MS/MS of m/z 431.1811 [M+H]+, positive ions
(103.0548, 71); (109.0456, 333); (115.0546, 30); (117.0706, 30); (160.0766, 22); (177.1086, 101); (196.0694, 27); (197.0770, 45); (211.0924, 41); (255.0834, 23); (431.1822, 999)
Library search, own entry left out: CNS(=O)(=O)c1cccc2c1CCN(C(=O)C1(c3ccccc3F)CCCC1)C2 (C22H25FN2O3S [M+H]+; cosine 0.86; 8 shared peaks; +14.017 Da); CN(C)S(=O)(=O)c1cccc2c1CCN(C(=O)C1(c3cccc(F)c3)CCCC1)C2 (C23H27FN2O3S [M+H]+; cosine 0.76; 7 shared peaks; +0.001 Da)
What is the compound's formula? C23H27FN2O3S
Please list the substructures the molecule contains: amide, sulfonamide, benzene ring, aryl fluoride
Connectivity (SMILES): CNS(=O)(=O)c1cccc2c1CCN(C(=O)C1(c3ccc(F)cc3)CCCCC1)C2
Compound: 2-[1-(4-fluorophenyl)cyclohexanecarbonyl]-N-methyl-1,2,3,4-tetrahydroisoquinoline-5-sulfonamide
Which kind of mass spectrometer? Bruker timsTOF Pro 2
Energy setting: stepped 20/40/60 eV
CCS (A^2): 196.7
